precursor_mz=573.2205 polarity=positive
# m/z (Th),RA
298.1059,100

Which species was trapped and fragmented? [2M+Na]+. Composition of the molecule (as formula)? C15H17NO4. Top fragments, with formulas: 298.1059 C15H17NNaO4+. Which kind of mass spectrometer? Bruker timsTOF Pro 2. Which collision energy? 20 eV. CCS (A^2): 240.4.
